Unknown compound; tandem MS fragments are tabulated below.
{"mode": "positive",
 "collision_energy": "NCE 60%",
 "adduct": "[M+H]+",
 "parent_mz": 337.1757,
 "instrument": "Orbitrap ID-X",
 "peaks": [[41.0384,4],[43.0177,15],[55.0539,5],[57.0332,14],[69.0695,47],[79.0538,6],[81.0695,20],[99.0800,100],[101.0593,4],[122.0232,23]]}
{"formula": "C17H24N2O5", "rdbe": "7", "groups": "ester, amide, methoxy, pyridine", "smiles": "COC(=O)CCCNC(=O)c1ccc(OCC2CCOCC2)nc1"}
